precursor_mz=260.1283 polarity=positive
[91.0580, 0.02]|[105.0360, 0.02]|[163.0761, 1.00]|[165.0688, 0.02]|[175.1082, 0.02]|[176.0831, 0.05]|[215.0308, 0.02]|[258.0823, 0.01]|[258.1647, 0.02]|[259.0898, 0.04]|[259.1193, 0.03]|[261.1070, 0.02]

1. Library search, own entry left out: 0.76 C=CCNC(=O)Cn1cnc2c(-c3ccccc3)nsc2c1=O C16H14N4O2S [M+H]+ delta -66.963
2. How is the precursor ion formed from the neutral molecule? [M+H-CH3OH]+
3. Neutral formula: C16H21NO4
4. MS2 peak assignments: 259.1193 C15H17NO3+; 176.0831 C11H12O2+; 163.0761 C10H11O2+
5. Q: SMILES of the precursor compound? COC(=O)CN(C(=O)c1cc(C)c(OC)c(C)c1)C1CC1
6. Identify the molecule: methyl 2-[N-cyclopropyl-1-(4-methoxy-3,5-dimethylphenyl)formamido]acetate
7. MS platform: Bruker timsTOF Pro 2
8. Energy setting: 20 eV
9. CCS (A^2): 159.6
